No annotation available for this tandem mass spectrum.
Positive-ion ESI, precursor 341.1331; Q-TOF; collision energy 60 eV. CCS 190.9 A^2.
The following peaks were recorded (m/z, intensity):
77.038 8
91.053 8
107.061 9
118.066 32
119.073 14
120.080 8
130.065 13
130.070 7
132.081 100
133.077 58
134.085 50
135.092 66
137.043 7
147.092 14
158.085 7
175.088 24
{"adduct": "[M+H]+", "neutral_mass": "340.1245", "precursor_ion": "C19H21N2O2S+", "fragments": "135.092 C8H11N2+, 133.077 C8H9N2+, 132.081 C9H10N+", "diagnostic_ions": "91.053 = benzyl/tropylium; 77.038 = phenyl", "formula": "C19H20N2O2S", "rdbe": "11", "groups": "amide, thioether, benzene ring", "smiles": "CC(=O)N1CCc2cc(NC(=O)CSc3ccc(C)cc3)ccc21"}
